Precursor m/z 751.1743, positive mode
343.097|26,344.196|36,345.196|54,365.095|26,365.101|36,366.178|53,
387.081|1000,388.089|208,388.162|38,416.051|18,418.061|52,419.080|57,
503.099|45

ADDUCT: [2M+Na]+
NEUTRAL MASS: 364.0915
FORMULA: C17H20N2O3S2
FRAGMENTS: 387.081 C17H20N2NaO3S2+
RDBE: 9
INSTRUMENT: Bruker timsTOF Pro 2
COLLISION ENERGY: 20 eV
CCS: 253.0
